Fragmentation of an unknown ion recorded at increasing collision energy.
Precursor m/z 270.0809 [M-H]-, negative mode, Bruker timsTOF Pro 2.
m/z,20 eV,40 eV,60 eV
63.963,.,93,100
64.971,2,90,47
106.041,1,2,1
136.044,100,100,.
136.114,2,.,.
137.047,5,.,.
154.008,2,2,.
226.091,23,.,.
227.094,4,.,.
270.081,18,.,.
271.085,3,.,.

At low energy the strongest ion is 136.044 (C4H10NO2S-), but at high energy 63.963 (O2S-) outgrows it.
FORMULA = C12H17NO4S
SMILES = c1cc(C(=O)O)cc(S(=O)(=O)N(CC)CC)c1C
NAME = 3-(diethylsulfamoyl)-4-methylbenzoic acid
